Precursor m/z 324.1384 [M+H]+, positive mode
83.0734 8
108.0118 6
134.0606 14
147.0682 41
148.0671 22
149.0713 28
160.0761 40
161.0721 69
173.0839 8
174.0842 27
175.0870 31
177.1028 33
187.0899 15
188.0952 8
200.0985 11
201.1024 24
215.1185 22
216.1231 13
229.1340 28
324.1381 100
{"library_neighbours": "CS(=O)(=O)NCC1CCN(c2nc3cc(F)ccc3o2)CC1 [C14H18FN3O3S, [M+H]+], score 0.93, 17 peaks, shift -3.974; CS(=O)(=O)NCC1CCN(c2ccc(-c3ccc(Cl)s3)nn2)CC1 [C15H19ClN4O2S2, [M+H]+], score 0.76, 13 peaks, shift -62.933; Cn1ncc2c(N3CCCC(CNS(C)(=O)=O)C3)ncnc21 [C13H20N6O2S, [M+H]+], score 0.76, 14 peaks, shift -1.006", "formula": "C15H21N3O3S", "fragments": "177.1028 C10H13N2O+, 161.0721 C9H9N2O+, 160.0761 C10H10NO+", "groups": "sulfonamide, benzene ring, piperidine", "smiles": "Cc1ccc2oc(N3CCC(CNS(C)(=O)=O)CC3)nc2c1", "instrument": "Bruker timsTOF Pro 2", "collision_energy": "40 eV", "ccs": "173.3"}
